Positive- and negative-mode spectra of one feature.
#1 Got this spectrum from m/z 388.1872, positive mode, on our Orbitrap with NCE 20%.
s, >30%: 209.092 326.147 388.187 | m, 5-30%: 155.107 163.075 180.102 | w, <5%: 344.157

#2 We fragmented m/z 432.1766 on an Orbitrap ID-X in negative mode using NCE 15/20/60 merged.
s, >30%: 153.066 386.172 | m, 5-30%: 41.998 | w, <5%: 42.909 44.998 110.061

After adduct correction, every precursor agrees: 387.1799 from 388.1872 as [M+H]+; 387.1784 from 432.1766 as [M+HCOO]-.
Q: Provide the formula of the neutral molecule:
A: C20H25N3O5
Q: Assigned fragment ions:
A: from the [M+HCOO]- precursor, 386.172 C20H24N3O5-; 153.066 C7H9N2O2-; 41.998 CNO-
Q: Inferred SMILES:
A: O=C(CCN1C(=O)NC2(CCCC2)C1=O)NCCc1ccc2c(c1)OCCO2
